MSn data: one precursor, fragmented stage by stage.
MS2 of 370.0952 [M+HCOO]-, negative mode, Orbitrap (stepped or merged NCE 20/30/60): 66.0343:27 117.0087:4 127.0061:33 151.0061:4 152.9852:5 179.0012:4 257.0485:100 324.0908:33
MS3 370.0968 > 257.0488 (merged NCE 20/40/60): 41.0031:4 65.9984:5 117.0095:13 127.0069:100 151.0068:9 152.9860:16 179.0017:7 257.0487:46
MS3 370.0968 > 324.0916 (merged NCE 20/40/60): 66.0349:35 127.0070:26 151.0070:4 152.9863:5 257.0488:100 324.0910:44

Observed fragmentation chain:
C19H17ClN3O3- -(C5H7NO2)-> C14H10ClN2O-
C19H17ClN3O3- -(CH2O2)-> C18H15ClN3O-
formula: C18H16ClN3O
smiles: O=C(Nc1ccc(Cl)nc1)C(Cc1ccccc1)n1cccc1
